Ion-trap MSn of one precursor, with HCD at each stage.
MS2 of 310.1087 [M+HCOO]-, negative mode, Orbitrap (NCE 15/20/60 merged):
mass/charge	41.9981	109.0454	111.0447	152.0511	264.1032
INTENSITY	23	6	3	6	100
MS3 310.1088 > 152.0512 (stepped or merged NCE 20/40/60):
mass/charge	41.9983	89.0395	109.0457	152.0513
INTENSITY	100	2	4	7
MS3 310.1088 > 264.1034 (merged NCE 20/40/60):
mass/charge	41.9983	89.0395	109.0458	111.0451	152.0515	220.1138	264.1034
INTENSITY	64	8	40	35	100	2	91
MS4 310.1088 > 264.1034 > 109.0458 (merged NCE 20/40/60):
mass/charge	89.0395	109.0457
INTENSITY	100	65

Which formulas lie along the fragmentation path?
C15H17FNO5- -(C7H10O4)-> C8H7FNO-
C15H17FNO5- -(CH2O2)-> C14H15FNO3- -(C7H9NO3)-> C7H6F-
1. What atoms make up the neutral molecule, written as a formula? C14H16FNO3
2. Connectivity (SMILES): Cc1ccc(F)cc1C(=O)NC1CCC(C(=O)O)C1
